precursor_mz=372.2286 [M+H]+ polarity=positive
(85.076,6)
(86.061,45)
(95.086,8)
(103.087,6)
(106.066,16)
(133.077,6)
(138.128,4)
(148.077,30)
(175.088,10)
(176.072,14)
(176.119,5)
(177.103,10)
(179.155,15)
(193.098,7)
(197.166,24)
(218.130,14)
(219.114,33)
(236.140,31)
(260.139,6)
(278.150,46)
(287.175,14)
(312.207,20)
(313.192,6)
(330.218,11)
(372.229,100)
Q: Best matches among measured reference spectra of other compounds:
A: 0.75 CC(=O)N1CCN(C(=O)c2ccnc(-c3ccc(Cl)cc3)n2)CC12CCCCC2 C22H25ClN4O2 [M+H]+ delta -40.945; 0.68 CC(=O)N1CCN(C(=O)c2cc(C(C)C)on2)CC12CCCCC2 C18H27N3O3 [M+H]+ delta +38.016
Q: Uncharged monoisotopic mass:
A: 371.2209
Q: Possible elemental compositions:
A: C21H29N3O3 (+1.2 ppm), C16H30ClN7O (+3.5 ppm), C16H35FNO5P (-6.4 ppm), C17H25N9O (+8.4 ppm); 42 CHNOPSFCl formulas within 10 ppm
Q: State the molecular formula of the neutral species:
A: C21H29N3O3
Q: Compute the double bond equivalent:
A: 9
Q: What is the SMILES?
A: CC(=O)Nc1cccc(CC(=O)N2CCN(C(C)=O)C3(CCCCC3)C2)c1
Q: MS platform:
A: Bruker timsTOF Pro 2
Q: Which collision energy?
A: 20/40/60 eV combined
Q: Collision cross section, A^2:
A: 181.1
